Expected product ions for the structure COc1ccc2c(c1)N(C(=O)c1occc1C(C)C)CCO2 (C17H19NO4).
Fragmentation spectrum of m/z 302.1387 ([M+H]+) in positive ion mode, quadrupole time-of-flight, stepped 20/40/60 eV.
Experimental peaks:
302.1391 / 0.27 | 192.0660 / 0.40 | 164.0711 / 1.00 | 149.0477 / 0.11 | 137.0602 / 0.73 | 136.0761 / 0.10 | 109.0653 / 0.15 | 109.0288 / 0.22 | 91.0546 / 0.19 | 81.0699 / 0.10 | 79.0544 / 0.13 | 77.0388 / 0.11
Collision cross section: 170.8
